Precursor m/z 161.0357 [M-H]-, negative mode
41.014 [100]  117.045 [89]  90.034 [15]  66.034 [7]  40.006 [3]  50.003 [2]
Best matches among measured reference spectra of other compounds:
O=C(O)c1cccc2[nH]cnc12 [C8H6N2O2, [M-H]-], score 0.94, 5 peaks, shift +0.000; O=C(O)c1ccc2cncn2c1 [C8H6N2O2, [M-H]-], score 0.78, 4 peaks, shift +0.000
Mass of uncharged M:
162.0429
What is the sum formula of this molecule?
C8H6N2O2
Propose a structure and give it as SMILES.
O=C(O)c1n[nH]c2ccccc12
Compound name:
Indazole-3-carboxylic acid
Instrument:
Orbitrap ID-X
Which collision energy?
NCE 60%
